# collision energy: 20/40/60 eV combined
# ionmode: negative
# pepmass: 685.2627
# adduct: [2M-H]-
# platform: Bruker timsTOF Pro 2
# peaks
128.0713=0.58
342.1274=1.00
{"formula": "C15H19F2N3O4", "rdbe": "7", "name": "1-({[2-(2,2-difluoroethoxy)pyridin-3-yl]methyl}carbamoyl)piperidine-3-carboxylic acid", "smiles": "O=C(O)C1CCCN(C(=O)NCc2cccnc2OCC(F)F)C1"}
